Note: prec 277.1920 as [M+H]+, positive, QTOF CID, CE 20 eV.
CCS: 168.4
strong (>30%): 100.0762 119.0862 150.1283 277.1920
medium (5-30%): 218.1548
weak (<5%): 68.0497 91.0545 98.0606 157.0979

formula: C16H24N2O2
smiles: COC1CNC(C(=O)N(C)Cc2cc(C)ccc2C)C1
